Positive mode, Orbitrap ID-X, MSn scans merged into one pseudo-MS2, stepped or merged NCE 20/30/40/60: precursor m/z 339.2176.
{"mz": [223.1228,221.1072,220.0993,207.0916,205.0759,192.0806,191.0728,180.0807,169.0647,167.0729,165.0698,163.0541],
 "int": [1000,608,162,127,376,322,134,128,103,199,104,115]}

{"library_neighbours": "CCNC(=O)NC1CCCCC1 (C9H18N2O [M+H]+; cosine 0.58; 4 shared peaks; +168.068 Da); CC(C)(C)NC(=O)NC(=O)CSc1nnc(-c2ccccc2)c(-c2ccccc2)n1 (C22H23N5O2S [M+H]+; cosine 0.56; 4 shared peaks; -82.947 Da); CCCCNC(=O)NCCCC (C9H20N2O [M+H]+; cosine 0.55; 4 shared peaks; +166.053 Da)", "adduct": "[M+H]+", "neutral_mass": "338.2107", "candidate_formulas": "C12H30N6O3S (+0.9 ppm), C20H26N4O (-1.0 ppm), C12H28ClFN8 (-1.8 ppm), C15H26F4N4 (+2.8 ppm); 12 CHNOPSFCl formulas within 5 ppm", "formula": "C20H26N4O", "fragments": "223.1228 C15H15N2+; 221.1072 C15H13N2+; 205.0759 C14H9N2+; 192.0806 C14H10N+; 167.0729 C12H9N+", "class": "Organoheterocyclic compounds > Quinolines and derivatives > Indoloquinolines", "name": "Lisuride", "smiles": "CCN(CC)C(=O)NC1C=C2c3cccc4[nH]cc(c34)CC2N(C)C1"}
